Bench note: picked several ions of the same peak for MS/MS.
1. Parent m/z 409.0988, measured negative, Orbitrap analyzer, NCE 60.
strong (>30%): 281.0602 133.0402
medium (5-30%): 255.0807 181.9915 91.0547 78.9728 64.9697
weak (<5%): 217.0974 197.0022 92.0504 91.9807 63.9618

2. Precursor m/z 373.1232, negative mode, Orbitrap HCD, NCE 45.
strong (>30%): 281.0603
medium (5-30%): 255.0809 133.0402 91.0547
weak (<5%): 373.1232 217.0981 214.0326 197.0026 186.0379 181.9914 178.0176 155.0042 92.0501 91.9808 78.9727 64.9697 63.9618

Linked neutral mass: 374.1294 from 409.0988 as [M+Cl]-; 374.1305 from 373.1232 as [M-H]-
Proposed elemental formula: C19H22N2O4S
Formula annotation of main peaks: from the [M-H]- precursor, 281.0603 C12H13N2O4S-; 255.0809 C11H15N2O3S-; 91.0547 C7H7-; 78.9727 HNO2S-; 64.9697 HO2S-
Structure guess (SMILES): O=C(Cc1ccccc1)Nc1ccc(S(=O)(=O)NCC2CCCO2)cc1
